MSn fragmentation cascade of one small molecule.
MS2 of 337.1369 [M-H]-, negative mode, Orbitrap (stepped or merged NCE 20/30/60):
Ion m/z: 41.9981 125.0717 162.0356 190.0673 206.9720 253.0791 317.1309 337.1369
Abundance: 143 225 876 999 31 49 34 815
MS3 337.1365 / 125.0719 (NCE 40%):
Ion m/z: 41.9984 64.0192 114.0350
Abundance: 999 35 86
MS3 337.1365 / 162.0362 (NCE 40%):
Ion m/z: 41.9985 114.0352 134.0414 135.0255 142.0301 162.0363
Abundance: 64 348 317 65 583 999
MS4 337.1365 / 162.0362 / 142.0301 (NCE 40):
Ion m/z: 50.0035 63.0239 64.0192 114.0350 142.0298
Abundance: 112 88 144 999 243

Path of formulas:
C17H19F2N2O3-, minus C11H10F2O2 gives C6H9N2O-
C17H19F2N2O3-, minus C8H14FNO2 gives C9H5FNO-, minus FH gives C9H4NO-
Determine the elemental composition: C17H20F2N2O3
Can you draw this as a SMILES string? NC(=O)C1(O)CCN(C(=O)C2(c3ccc(F)cc3F)CCC2)CC1
